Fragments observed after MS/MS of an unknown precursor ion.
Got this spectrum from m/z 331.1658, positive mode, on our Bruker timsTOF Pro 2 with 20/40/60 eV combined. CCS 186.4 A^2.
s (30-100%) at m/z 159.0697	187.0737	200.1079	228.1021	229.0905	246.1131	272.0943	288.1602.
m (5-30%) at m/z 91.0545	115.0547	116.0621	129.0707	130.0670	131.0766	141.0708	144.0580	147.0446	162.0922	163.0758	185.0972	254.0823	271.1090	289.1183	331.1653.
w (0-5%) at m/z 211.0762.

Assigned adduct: [M+H]+. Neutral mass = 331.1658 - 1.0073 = 330.1585 Da.
48 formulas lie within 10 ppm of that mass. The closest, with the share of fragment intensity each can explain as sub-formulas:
C11H22N8O2S -0.4 ppm, 76%
C18H22N2O4 +1.7 ppm, 86%
C12H23N6O3P +4.8 ppm, 71%
With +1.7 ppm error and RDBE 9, C18H22N2O4 fits the fragments better than the alternatives.
My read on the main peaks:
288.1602 C17H22NO3+, loss of isocyanic acid (CHNO)
272.0943 C15H14NO4+, loss of C3H9N
271.1090 C15H15N2O3+, loss of C3H8O
246.1131 C14H16NO3+, loss of C4H7NO
228.1021 C14H14NO2+, loss of C4H9NO2
200.1079 C13H14NO+, loss of C5H9NO3
162.0922 C10H12NO+, loss of C8H11NO3
159.0697 C10H9NO+, loss of C8H14NO3
130.0670 C9H8N+, loss of C9H15NO4
Fragment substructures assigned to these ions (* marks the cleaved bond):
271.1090 *C(=O)C1=C(C)NC(=O)NC1c1ccc(OCC=C)cc1
162.0922 *NC(*)c1ccc(OCC=C)cc1
159.0697 *NC(*)c1ccc(OCC=C)cc1
Identified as C=CCOc1ccc(C2NC(=O)NC(C)=C2C(=O)OC(C)C)cc1 (molecular formula C18H22N2O4).
